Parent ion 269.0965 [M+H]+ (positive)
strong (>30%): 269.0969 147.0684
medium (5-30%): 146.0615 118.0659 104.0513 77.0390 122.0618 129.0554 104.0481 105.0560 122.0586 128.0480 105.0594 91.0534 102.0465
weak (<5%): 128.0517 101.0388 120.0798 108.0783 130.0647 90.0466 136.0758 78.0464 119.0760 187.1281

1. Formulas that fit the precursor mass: C20H12O (+1.5 ppm), C12H13F5O (+2.1 ppm), C17H13FO2 (-2.7 ppm), C12H16N2O3S (+4.0 ppm), C7H17ClN6OS (+7.1 ppm); 28 CHNOPSFCl formulas within 10 ppm
2. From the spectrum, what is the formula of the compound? C12H16N2O3S
3. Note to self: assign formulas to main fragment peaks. 147.0684 C9H9NO+; 146.0615 C9H8NO+; 118.0659 C8H8N+
4. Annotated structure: CCCNS(=O)(=O)c1ccc2c(c1)CCC(=O)N2
5. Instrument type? Bruker timsTOF Pro 2
6. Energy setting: 20/40/60 eV combined
7. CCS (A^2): 168.6
